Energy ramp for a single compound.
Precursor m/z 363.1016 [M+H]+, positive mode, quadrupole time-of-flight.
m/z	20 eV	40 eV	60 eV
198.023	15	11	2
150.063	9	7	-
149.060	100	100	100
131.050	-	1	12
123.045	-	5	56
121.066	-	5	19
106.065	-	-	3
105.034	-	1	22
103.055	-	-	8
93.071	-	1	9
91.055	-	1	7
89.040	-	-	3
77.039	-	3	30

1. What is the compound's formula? C17H18N2O5S
2. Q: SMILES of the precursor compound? Cc1ccc(S(N)(=O)=O)cc1C(=O)NCc1ccc2c(c1)OCCO2
